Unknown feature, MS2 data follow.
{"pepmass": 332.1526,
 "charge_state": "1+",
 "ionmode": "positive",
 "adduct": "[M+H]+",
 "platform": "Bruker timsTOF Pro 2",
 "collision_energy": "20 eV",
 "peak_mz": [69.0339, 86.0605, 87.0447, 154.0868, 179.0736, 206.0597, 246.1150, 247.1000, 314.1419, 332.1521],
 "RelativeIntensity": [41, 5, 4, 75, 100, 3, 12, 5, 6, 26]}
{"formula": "C16H18FN5O2", "smiles": "C(CCNC(=O)C1CC1)C(=O)Nc1nc(-c2ccccc2F)n[nH]1"}
